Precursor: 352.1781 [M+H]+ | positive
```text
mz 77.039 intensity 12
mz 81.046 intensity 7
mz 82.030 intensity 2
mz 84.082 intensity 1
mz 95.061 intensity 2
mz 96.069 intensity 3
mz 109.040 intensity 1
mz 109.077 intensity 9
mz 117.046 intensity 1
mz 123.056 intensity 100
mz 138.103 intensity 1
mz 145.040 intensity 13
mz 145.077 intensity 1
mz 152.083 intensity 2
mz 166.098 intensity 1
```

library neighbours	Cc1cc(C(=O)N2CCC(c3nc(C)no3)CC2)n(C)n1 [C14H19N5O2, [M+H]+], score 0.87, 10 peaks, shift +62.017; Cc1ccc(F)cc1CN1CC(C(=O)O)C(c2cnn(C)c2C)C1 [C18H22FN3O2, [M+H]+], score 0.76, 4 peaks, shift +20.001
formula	C19H21N5O2
fragments	145.040 C8H5N2O+; 123.056 C6H7N2O+; 109.077 C6H9N2+; 96.069 C5H8N2+; 81.046 C4H5N2+; 77.039 C6H5+
smiles	Cc1cc(C(=O)N2CCC(c3nc(-c4ccccc4)no3)CC2)n(C)n1
instrument	Bruker timsTOF Pro 2
collision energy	60 eV
ccs	178.0
